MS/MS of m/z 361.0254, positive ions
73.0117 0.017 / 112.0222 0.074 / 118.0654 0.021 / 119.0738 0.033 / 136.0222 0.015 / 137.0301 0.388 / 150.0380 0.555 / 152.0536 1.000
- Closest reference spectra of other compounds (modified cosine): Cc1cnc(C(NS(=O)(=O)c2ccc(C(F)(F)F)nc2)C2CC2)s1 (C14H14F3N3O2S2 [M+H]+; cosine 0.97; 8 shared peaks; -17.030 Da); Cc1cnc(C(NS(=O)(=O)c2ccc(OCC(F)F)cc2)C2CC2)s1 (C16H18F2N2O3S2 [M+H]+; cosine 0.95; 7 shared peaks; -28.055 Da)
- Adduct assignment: [M+H]+
- Composition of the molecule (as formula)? C14H14ClFN2O2S2
- List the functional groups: sulfonamide, benzene ring, thiazole, aryl fluoride, aryl chloride
- In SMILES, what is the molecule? Cc1cnc(C(NS(=O)(=O)c2ccc(F)c(Cl)c2)C2CC2)s1
- Which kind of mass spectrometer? Bruker timsTOF Pro 2
- Which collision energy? 40 eV
- Collision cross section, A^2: 175.6
